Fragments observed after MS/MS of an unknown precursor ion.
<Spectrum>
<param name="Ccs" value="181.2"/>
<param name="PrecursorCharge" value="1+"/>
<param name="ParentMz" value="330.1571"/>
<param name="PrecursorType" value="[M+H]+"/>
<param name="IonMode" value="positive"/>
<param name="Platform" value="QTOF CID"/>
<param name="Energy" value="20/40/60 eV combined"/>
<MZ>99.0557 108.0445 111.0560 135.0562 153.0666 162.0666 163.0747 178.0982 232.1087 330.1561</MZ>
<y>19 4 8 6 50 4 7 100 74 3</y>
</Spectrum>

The [M+H]+ assignment implies a neutral mass of 330.1571 - 1.0073 = 329.1498 Da.
40 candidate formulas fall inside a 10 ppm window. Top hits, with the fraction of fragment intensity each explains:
C13H20FN5O4 -0.3 ppm, 100%
C16H19N5O3 +3.1 ppm, 100%
C11H20ClN9O +5.7 ppm, 100%
Candidate C16H19N5O3 preferred (+3.1 ppm, RDBE 10); candidates such as C13H20FN5O4 achieve the same coverage only with more heteroatom kinds.
Annotated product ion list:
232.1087 C12H14N3O2+, loss of C4H6N2O
178.0982 C9H12N3O+, loss of C7H8N2O2
162.0666 C8H8N3O+, loss of C8H12N2O2
153.0666 C7H9N2O2+, loss of C9H11N3O
135.0562 C7H7N2O+, loss of C9H13N3O2
111.0560 C5H7N2O+, loss of C11H13N3O2
99.0557 C4H7N2O+, loss of C12H13N3O2
The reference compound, CCc1nn(CCC(=O)Nc2cc(C)on2)c(=O)c(C#N)c1CC, has the formula C16H19N5O3.
